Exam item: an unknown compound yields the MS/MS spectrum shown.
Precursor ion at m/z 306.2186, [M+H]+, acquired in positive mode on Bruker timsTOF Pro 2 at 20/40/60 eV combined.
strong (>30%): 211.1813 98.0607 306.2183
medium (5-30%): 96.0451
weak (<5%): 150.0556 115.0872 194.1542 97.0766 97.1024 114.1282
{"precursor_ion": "C17H28N3O2+", "fragments": "211.1813 C12H23N2O+; 98.0607 C5H8NO+; 96.0451 C5H6NO+", "formula": "C17H27N3O2", "groups": "amide, secondary amine, pyridine", "smiles": "O=C(CCn1ccccc1=O)NCCNC1CCCCCC1"}
